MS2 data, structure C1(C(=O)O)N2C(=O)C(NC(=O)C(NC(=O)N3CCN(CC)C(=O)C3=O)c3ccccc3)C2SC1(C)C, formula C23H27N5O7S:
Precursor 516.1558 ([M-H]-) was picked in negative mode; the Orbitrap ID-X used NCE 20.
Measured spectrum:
233.038:100 330.090:48 287.085:3 190.033:3
